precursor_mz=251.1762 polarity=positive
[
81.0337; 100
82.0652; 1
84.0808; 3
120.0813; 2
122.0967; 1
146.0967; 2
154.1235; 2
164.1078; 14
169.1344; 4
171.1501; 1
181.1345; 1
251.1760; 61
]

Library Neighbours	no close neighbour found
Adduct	[M+H]+
Candidate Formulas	C11H23FN2O3 (-1.4 ppm), C14H22N2O2 (+3.2 ppm), C13H27ClO2 (-4.1 ppm); 7 CHNOPSFCl formulas within 10 ppm
Formula	C14H22N2O2
Fragments	169.1344 C9H17N2O+, 164.1078 C10H14NO+, 81.0337 C5H5O+
Smiles	CC(C)C(=O)NC1CCCN(Cc2ccco2)C1
Instrument	Bruker timsTOF Pro 2
Collision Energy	stepped 20/40/60 eV
Ccs	156.9
